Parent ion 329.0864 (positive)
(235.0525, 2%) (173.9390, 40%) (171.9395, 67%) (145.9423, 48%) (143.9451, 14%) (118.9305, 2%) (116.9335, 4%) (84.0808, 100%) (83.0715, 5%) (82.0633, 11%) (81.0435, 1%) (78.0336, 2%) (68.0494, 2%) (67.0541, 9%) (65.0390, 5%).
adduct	[M+H]+
formula	C14H21BrN2O2
diagnostic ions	84.0808 = tetrahydropyridinium (piperidine type)
smiles	C1CN(C(=O)c2cc(Br)c[nH]2)CCC1OCC(C)C
instrument	Bruker timsTOF Pro 2
collision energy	60 eV
ccs	173.3
